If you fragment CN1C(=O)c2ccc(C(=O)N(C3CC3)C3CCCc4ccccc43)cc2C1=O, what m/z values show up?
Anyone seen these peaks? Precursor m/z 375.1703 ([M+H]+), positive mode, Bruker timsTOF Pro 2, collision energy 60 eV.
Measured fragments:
large [above 30% of base peak]: m/z 131.0858 91.0541 103.0180
medium [5-30%]: m/z 116.0622 129.0704 160.0400 115.0540 188.0372
small [below 5%]: m/z 75.0217
CCS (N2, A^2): 191.7
